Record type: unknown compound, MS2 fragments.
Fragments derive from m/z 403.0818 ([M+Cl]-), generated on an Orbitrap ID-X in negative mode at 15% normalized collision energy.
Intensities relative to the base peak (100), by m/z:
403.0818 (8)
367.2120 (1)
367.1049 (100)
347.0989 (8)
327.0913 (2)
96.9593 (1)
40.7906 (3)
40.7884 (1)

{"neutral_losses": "ClH (hydrogen chloride) to 367.1049", "formula": "C13H19F3N4O3S", "smiles": "Cc1nn(CC(F)(F)F)cc1C(=O)N1CCCC(CS(N)(=O)=O)C1"}
